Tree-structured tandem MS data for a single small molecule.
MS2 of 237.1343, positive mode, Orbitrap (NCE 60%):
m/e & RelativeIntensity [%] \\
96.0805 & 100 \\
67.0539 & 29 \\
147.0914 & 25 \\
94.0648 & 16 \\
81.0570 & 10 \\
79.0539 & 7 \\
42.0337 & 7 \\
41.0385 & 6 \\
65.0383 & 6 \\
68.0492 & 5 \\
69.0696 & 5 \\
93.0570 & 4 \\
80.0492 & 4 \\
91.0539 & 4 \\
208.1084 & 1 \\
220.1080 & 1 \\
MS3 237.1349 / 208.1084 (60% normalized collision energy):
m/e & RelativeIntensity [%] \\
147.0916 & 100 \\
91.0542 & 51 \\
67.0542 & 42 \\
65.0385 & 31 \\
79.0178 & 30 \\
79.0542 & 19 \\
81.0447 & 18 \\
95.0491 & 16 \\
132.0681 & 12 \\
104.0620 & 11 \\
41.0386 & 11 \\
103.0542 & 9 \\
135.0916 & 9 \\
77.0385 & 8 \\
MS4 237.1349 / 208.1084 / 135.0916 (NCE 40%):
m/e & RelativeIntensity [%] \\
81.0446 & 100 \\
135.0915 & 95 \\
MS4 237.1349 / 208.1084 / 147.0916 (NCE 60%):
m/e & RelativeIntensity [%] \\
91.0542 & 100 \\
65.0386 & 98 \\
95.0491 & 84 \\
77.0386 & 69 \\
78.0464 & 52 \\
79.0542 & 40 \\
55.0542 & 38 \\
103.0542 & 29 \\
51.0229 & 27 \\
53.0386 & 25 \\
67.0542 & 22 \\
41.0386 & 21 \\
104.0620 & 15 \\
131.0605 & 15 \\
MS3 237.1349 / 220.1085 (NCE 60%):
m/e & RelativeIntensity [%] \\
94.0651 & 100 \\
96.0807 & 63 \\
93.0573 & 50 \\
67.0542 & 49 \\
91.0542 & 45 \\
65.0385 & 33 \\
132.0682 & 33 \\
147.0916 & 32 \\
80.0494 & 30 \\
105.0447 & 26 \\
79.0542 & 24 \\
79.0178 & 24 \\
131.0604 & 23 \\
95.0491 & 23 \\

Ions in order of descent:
C11H17N4O2+, minus CH3N gives C10H14N3O2+, minus C2H3NO2 gives C8H11N2+
C11H17N4O2+, minus CH3N gives C10H14N3O2+, minus CH3NO2 gives C9H11N2+
C11H17N4O2+, minus H3N gives C11H14N3O2+
adduct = [M+H]+
formula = C11H16N4O2
smiles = NC(=O)c1cc2n(n1)CC1(CCNCC1)OC2
